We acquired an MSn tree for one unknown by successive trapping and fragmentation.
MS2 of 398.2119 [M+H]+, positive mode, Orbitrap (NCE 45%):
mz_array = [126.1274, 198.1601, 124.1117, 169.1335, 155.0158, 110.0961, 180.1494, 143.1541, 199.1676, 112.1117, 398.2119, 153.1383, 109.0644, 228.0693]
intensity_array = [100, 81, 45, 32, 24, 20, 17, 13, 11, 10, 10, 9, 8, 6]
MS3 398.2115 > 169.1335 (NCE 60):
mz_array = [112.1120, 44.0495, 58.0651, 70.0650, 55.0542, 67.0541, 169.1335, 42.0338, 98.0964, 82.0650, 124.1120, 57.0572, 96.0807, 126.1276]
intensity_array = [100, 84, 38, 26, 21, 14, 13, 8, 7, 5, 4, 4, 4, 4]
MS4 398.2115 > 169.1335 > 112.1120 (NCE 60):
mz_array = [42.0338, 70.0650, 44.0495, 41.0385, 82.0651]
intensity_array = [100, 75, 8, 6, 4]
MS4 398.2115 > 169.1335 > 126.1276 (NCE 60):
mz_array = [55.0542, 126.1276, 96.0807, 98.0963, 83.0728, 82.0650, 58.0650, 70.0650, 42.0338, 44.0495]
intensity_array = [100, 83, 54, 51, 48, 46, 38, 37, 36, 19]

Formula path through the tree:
C19H32N3O4S+ -(C10H15NO3S)-> C9H17N2O+ -(C2H3NO)-> C7H14N+
C19H32N3O4S+ -(C10H15NO3S)-> C9H17N2O+ -(CHNO)-> C8H16N+
formula	C19H31N3O4S
smiles	Cc1ccc(S(=O)(=O)NC(C(=O)NCC2(C)CCN(C)CC2)C(C)O)cc1
